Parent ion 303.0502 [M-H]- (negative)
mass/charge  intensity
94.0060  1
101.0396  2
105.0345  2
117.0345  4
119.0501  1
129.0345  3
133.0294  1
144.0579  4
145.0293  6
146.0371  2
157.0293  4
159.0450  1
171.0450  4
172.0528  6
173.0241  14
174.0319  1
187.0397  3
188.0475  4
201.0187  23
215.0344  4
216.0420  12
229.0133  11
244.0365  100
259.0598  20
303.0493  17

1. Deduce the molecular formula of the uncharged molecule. C15H12O7
2. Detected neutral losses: CO2 (carbon dioxide) to 259.0598
3. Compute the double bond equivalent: 10
4. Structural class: 1-benzopyrans
5. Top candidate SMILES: COc1cc2oc3c(c(=O)c2c(C(=O)O)c1O)COC(C)=C3
6. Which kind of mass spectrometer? Orbitrap ID-X, MSn scans merged into one pseudo-MS2
7. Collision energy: NCE 20/30/40/60 merged
